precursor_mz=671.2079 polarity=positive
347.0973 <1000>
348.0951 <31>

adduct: [2M+Na]+
formula: C16H15F3N2O2
instrument: Bruker timsTOF Pro 2
collision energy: 20 eV
ccs: 239.3
